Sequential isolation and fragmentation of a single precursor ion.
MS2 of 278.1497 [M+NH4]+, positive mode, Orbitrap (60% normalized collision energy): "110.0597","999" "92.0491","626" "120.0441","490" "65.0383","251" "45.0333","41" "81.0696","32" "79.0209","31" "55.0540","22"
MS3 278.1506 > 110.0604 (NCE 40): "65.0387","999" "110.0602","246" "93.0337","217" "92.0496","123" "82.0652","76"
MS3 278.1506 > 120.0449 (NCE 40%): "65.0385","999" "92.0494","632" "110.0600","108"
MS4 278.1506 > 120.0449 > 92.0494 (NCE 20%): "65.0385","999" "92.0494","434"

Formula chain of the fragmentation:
C14H20N3O3+ -(C7H14N2O2)-> C7H6NO+ -(CO)-> C6H6N+
Q: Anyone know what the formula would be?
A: C14H16N2O3
Q: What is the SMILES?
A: CN1Cc2c(NC(=O)C3(C)COC3)cccc2C1=O
